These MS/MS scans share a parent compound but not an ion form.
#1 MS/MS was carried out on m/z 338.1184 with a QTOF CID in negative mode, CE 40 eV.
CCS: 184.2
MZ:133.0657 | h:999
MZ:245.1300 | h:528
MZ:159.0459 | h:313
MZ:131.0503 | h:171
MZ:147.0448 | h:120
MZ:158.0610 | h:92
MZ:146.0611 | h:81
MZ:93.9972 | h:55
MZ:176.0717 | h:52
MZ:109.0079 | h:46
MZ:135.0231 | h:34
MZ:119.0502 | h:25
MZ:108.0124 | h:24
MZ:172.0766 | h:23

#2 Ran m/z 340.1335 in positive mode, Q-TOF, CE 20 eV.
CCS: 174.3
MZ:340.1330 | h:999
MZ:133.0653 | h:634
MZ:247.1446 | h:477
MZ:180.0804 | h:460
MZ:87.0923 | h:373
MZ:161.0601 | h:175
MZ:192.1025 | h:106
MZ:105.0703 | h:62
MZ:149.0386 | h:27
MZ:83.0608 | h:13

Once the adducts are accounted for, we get 339.1257 from 338.1184 as [M-H]-, 339.1262 from 340.1335 as [M+H]+.
Formula: C15H21N3O4S
Fragments: from the [M+H]+ precursor, 247.1446 C14H19N2O2+, 180.0804 C5H14N3O2S+, 161.0601 C10H9O2+, 133.0653 C9H9O+, 87.0923 C4H11N2+
Smiles: O=S(=O)(NC)N1CCN(C(=O)C2COc3ccccc3C2)CC1
Name: 4-(3,4-dihydro-2H-1-benzopyran-3-carbonyl)-N-methylpiperazine-1-sulfonamide
